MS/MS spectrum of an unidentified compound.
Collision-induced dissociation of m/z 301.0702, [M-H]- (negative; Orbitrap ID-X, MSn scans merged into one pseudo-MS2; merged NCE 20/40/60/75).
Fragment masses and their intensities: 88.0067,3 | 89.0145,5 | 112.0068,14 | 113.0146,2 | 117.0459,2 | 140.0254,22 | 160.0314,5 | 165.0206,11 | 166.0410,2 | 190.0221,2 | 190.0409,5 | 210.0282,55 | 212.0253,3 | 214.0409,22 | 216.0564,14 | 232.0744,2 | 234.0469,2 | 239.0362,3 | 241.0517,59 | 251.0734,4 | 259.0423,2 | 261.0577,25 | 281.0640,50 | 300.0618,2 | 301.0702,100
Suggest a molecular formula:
C15H9F3N4
Output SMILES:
FC(F)(F)c1nc2ccc(-c3nc4ccccc4[nH]3)cc2[nH]1
